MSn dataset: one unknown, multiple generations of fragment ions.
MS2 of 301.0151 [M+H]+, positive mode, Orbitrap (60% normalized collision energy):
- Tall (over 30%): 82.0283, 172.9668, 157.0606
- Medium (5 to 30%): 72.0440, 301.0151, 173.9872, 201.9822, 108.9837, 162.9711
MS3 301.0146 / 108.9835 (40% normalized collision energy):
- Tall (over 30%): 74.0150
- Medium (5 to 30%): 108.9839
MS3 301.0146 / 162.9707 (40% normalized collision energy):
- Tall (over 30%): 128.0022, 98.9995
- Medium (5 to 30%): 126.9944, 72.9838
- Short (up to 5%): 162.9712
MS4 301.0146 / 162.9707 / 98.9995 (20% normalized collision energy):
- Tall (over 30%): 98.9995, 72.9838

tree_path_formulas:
C12H11Cl2N2O3+, minus C6H9ClN2O3 gives C6H2Cl+
C12H11Cl2N2O3+, minus C6H6N2O2 gives C6H5Cl2O+, minus CHClO gives C5H4Cl+
What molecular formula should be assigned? C12H10Cl2N2O3
Q: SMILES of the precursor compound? n1(C)c(=O)cc(Oc2ccc(Cl)c(Cl)c2)n(C)c1=O
What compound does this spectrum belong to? 6-(3,4-dichlorophenoxy)-1,3-dimethyl-2,4(1H,3H)-pyrimidinedione
